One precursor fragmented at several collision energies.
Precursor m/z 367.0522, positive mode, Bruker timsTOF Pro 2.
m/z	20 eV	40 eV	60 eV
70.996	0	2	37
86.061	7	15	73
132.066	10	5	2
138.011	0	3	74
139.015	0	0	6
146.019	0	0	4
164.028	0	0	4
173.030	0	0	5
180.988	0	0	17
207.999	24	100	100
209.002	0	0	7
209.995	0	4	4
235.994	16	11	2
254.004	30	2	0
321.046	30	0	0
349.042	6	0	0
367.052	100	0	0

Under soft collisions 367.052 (C16H16ClN2O4S+) leads; under hard collisions 207.999 (C10H7ClNS+) leads.
Q: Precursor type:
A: [M+H]+
Q: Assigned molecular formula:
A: C16H15ClN2O4S
Q: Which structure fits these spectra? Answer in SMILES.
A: s1cc(CC(=O)N2CCOCC2C(=O)O)nc1-c1ccc(Cl)cc1
